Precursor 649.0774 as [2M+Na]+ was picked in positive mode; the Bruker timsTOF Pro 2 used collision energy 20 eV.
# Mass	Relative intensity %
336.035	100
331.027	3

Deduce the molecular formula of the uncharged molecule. C13H15NO4S2. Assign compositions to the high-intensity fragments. 336.035 C13H15NNaO4S2+.
